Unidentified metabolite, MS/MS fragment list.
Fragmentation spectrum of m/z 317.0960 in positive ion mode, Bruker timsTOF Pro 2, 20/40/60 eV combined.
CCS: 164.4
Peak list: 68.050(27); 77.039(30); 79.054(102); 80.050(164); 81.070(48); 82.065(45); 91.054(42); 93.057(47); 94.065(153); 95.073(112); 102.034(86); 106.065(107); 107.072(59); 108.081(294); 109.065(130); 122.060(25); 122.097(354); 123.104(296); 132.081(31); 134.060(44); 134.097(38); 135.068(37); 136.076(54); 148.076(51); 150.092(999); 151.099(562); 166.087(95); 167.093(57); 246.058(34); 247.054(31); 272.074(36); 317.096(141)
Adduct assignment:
[M+H-H2O]+
Calc. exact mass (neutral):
334.0987
Candidate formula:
C16H18N2O4S
Ring/double-bond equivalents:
9
What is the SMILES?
N#Cc1ccccc1S(=O)(=O)N1CCC(C2(C(=O)O)CC2)CC1
